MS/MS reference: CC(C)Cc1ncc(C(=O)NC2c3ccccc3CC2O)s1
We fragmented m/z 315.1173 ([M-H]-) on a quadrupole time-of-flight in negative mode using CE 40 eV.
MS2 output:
above 30% of base peak: 146.0615 [C9H8NO-]
5-30%: 116.0502 [C8H6N-],128.0507 [C9H6N-],130.0423 [C9H6O-],140.0541 [C7H10NS-],144.0459 [C9H6NO-],156.0461 [C10H6NO-],172.0403,174.0562 [C10H8NO2-]
Collision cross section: 182.5
